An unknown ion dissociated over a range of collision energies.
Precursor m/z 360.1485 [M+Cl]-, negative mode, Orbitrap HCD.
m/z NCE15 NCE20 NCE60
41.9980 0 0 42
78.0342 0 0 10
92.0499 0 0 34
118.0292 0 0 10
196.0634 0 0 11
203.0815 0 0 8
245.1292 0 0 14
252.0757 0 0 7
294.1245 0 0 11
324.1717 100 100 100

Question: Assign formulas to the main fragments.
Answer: 324.1717 C19H22N3O2-; 294.1245 C17H16N3O2-; 245.1292 C14H17N2O2-; 118.0292 C7H4NO-; 92.0499 C6H6N-; 41.9980 CNO-
Question: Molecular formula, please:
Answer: C19H23N3O2
Question: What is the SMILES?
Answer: CCCN(CCC)C(=O)c1ccc(NC(=O)c2ccncc2)cc1
